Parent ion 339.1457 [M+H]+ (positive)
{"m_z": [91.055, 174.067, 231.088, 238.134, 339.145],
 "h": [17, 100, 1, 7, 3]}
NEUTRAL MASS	338.1379
CANDIDATE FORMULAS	C12H23ClF4N2O2 (0.0 ppm), C11H24ClN6O2P (-0.8 ppm), C18H18N4O3 (+1.6 ppm), C13H18F4N4O2 (+5.4 ppm), C15H28ClO4P (-8.7 ppm); 54 CHNOPSFCl formulas within 10 ppm
FORMULA	C18H18N4O3
FRAGMENTS	174.067 C9H8N3O+, 91.055 C7H7+
GROUPS	ester, amide, benzene ring, pyrazole, pyrimidine
SMILES	Cc1cc(C)n2ncc(C(=O)NCC(=O)OCc3ccccc3)c2n1
NAME	benzyl 2-({5,7-dimethylpyrazolo[1,5-a]pyrimidin-3-yl}formamido)acetate
INSTRUMENT	Bruker timsTOF Pro 2
COLLISION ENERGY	20 eV
CCS	185.8
